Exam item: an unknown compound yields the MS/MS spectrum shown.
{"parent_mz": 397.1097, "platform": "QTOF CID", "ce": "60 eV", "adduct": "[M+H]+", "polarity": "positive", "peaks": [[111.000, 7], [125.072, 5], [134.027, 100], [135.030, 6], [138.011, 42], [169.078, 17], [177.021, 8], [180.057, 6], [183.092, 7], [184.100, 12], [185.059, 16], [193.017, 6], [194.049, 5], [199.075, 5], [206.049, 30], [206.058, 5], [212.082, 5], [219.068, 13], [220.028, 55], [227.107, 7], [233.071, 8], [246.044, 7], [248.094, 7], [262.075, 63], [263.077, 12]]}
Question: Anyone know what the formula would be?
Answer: C17H21ClN4O3S
Question: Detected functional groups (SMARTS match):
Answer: amide; sulfonamide; benzene ring; pyrazole; aryl chloride
Question: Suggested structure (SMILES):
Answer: CC(C)c1c(NC(=O)CN2CCCS2(=O)=O)cnn1-c1ccc(Cl)cc1
Question: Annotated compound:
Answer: N-[1-(4-chlorophenyl)-5-(propan-2-yl)-1H-pyrazol-4-yl]-2-(1,1-dioxo-1lambda6,2-thiazolidin-2-yl)acetamide
